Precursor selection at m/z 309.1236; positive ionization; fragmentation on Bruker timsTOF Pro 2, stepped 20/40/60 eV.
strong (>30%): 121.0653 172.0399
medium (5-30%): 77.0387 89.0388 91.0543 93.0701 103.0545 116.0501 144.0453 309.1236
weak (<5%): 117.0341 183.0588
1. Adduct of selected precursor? [M+H]+
2. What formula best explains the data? C18H16N2O3
3. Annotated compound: N-[2-(4-hydroxyphenyl)ethyl]-4-(1,3-oxazol-5-yl)benzamide
4. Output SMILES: O=C(NCCc1ccc(O)cc1)c1ccc(-c2cnco2)cc1
